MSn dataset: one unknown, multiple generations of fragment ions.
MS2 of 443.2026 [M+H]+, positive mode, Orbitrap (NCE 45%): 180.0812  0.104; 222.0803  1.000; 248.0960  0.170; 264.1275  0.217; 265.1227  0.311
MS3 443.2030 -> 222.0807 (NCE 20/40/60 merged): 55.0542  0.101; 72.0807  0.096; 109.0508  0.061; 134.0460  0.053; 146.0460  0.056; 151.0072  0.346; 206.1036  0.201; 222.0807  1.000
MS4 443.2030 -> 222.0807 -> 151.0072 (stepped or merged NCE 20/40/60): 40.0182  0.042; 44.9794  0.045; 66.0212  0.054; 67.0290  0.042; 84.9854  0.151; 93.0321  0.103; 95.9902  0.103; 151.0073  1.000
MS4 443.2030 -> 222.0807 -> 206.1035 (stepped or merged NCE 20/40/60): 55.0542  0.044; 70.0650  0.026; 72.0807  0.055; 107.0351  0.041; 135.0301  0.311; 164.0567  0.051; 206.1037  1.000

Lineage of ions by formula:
C22H28FN6OS+ -(C13H16FNO)-> C9H12N5S+
{"formula": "C22H27FN6OS", "smiles": "c1cc(CC(=O)NCCn2ncc3c(N4CCCC4)nc(SC(C)C)nc32)ccc1F"}
